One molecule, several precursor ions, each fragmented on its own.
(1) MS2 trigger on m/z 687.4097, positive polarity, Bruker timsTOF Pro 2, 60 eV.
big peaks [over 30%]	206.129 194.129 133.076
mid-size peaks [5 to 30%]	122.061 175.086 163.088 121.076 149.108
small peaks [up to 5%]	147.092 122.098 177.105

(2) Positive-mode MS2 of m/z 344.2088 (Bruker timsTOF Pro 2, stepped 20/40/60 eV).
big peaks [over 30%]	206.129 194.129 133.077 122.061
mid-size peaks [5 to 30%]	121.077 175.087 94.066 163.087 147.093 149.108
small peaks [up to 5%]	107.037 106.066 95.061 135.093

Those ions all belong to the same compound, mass 343.2012 from 687.4097 as [2M+H]+, 343.2015 from 344.2088 as [M+H]+.
Which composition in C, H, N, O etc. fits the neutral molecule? C18H25N5O2
Annotate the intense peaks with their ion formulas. from the [M+H]+ precursor, 206.129 C11H16N3O+, 194.129 C10H16N3O+, 133.077 C8H9N2+, 122.061 C7H8NO+, 121.077 C7H9N2+
Any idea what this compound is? 2-ethyl-N-{[(2S,3R)-1-methyl-2-(1-methyl-1H-pyrazol-4-yl)-6-oxopiperidin-3-yl]methyl}-1H-pyrrole-3-carboxamide
Structure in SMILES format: CCc1[nH]ccc1C(=O)NCC1CCC(=O)N(C)C1c1cnn(C)c1
